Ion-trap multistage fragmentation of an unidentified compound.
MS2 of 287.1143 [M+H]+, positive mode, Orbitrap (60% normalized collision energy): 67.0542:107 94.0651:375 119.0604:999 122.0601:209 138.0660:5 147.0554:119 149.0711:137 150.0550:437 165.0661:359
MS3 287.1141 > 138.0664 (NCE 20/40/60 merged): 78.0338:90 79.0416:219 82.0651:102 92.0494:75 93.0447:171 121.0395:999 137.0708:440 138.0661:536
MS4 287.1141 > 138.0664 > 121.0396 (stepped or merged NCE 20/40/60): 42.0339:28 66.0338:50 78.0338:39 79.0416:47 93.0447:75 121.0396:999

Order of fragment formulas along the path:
C14H15N4O3+ -(C8H7NO2)-> C6H8N3O+ -(H3N)-> C6H5N2O+
State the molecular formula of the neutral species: C14H14N4O3. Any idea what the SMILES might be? Cc1ncc(CO)c(C=NNC(=O)c2ccncc2)c1O. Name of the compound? Pyridoxal isonicotinoyl hydrazone.
